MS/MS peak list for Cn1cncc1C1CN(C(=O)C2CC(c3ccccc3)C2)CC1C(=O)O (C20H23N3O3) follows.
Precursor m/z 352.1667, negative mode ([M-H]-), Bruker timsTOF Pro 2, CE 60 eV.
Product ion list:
{"peak_list": [[106.054, 100, "C6H6N2-"], [81.046, 78, "C4H5N2-"], [121.077, 41, "C7H9N2-"], [119.061, 20, "C7H7N2-"], [80.038, 17, "C4H4N2-"], [105.046, 13, "C6H5N2-"], [93.046, 4, "C5H5N2-"], [174.093, 4, "C11H12NO-"], [70.031, 3, "C3H4NO-"]]}
